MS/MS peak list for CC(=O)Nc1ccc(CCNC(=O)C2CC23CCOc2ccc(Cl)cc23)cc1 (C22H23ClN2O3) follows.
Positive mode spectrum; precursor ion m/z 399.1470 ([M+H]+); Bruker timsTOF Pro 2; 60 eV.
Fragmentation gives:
103.0550 12 <C8H7+>
120.0817 100 <C8H10N+>
128.0629 5 <C10H8+>
129.0707 12 <C10H9+>
130.0784 5 <C10H10+>
157.0658 9 <C11H9O+>
158.0737 18
165.0111 17 <C9H6ClO+>
168.0581 9
178.0187 7 <C10H7ClO+>
186.0683 5
Ion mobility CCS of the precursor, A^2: 191.9
